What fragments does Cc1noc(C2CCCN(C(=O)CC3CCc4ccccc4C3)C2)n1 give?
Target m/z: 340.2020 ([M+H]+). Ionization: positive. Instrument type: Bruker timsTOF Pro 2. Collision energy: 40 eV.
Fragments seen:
**big peaks, above 30% of base peak** 129.0703	139.0871	168.1138
**mid-size peaks, 5-30%** 84.0808	128.0627
**small peaks, below 5%** 112.0761	127.0546	145.1016
